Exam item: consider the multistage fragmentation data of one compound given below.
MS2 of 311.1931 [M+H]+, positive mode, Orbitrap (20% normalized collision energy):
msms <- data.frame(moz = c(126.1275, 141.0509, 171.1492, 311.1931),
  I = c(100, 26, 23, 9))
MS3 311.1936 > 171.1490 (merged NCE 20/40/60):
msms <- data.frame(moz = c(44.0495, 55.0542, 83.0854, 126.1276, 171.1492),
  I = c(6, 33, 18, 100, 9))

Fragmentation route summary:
C17H25F2N2O+ -(C8H6F2)-> C9H19N2O+
formula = C17H24F2N2O
smiles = CC(NC(=O)C(N)CC1CCCCC1)c1ccc(F)c(F)c1
name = 2-amino-3-cyclohexyl-N-[1-(3,4-difluorophenyl)ethyl]propanamide
